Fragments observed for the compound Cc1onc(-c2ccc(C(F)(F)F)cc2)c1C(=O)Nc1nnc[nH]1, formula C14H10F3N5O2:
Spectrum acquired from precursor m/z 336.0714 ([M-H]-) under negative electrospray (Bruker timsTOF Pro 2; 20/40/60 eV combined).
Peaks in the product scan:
over 30%: 109.016,336.072
5 to 30%: 226.049
up to 5%: 82.030,83.036,252.028
